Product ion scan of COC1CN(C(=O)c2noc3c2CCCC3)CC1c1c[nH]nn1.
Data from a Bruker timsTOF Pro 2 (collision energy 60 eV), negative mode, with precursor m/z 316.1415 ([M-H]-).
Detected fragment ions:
mz,intensity
66.0352,291
94.0288,100
107.0483,168
108.0573,238
120.0456,155
122.0613,999
135.0672,103
167.0939,70
Collision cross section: 174.0
